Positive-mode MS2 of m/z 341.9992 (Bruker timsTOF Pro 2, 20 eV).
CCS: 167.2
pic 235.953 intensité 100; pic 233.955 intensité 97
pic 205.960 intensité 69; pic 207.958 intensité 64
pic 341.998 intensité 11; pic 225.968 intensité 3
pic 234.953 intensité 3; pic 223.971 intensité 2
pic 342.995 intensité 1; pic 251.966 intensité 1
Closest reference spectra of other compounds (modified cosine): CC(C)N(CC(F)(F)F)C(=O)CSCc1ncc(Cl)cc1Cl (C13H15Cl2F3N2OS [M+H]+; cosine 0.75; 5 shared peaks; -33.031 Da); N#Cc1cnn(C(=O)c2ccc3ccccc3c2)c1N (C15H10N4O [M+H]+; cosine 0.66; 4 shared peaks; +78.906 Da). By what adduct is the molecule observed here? [M+H]+. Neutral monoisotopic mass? 340.9912. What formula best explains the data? C14H8BrN5O. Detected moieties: amide; nitrile; benzene ring; pyridine; pyrazole; aryl bromide. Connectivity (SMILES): c1cccc2nc(C(=O)Nc3[nH]ncc3C#N)c(Br)cc12. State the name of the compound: 3-bromo-N-(4-cyano-1H-pyrazol-5-yl)quinoline-2-carboxamide.
